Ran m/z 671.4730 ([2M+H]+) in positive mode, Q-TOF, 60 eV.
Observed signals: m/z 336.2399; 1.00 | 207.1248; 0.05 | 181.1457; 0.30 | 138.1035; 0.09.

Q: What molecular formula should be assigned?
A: C17H29N5O2
Q: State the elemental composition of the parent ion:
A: C34H59N10O4+
Q: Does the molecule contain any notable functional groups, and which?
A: urea
Q: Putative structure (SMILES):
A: CC(C)c1nnc2n1CCN(C(=O)NCC1CC(C)(C)CO1)C2C
